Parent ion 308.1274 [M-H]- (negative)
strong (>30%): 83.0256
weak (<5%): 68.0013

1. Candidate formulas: C12H16FN7O2 (-0.9 ppm), C17H18F3NO (+2.0 ppm), C14H20ClN5O (-3.1 ppm), C17H21F2NS (-5.2 ppm), C14H19N3O5 (+7.1 ppm); 35 CHNOPSFCl formulas within 10 ppm
2. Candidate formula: C12H16FN7O2
3. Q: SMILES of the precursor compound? O=C(NCC1CC(F)CN1Cc1noc(C)n1)c1c[nH]nn1
4. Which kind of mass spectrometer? Bruker timsTOF Pro 2
5. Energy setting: 60 eV
6. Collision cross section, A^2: 168.0
